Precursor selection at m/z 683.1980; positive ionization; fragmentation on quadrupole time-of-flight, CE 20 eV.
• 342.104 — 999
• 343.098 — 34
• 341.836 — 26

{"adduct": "[2M+H]+", "formula": "C16H15N5O2S"}
